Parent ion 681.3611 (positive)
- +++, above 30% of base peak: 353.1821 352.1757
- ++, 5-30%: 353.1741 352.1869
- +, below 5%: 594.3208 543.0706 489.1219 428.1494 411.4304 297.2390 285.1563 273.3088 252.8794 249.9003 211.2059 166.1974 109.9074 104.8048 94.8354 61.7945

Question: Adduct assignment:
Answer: [2M+Na]+
Question: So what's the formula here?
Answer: C17H23N5O2
Question: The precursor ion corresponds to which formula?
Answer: C34H46N10NaO4+
Question: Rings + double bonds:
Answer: 9
Question: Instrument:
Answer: Bruker timsTOF Pro 2
Question: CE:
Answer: 60 eV
Question: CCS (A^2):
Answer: 267.0
